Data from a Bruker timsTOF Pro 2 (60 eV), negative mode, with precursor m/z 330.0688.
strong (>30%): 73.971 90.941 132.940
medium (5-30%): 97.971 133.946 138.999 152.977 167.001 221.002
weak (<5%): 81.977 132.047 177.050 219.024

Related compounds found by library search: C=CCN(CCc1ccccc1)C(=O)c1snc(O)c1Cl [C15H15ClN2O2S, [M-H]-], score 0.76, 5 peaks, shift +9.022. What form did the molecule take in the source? [M-H]-. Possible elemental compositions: C13H18ClN3O3S (+1.0 ppm), C19H10FN3O2 (+1.1 ppm), C14H19ClNO4P (+6.2 ppm); 76 CHNOPSFCl formulas within 10 ppm. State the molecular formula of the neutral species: C13H18ClN3O3S. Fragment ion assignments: 221.002 C9H5N2O3S-, 132.940 C3ClNOS-, 97.971 C3NOS-. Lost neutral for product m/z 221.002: C4H12ClN. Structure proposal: CC(C)CC1C(=O)NCCCN1C(=O)c1snc(O)c1Cl.
